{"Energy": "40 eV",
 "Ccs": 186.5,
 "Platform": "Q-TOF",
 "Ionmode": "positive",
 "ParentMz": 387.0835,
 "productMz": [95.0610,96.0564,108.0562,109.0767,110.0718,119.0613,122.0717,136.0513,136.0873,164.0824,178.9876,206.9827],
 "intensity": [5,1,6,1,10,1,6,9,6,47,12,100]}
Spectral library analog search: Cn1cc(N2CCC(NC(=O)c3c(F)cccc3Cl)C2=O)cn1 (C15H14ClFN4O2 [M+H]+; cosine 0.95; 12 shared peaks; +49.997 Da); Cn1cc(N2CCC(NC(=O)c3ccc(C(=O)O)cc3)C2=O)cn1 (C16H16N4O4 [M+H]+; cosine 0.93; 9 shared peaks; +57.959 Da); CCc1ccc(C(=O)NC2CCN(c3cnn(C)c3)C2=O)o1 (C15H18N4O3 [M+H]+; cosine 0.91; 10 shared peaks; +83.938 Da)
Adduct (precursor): [M+H]+
Anyone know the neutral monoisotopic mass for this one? 386.0757
Candidate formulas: C16H14ClF3N4O2 (+1.3 ppm), C10H19Cl2F3N4O4 (+6.9 ppm), C16H19ClF4O2S (+8.2 ppm), C22H11F5O (+8.3 ppm), C15H22Cl2F2N2OS (-9.3 ppm); 196 CHNOPSFCl formulas within 10 ppm
Identify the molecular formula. C16H14ClF3N4O2
Fragment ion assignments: 206.9827 C8H3ClF3O+, 178.9876 C7H3ClF3+, 164.0824 C8H10N3O+, 136.0873 C7H10N3+, 122.0717 C6H8N3+, 110.0718 C5H8N3+, 108.0562 C5H6N3+
What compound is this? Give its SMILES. FC(F)(F)c1ccc(C(=O)NC2CCN(c3cnn(C)c3)C2=O)c(Cl)c1
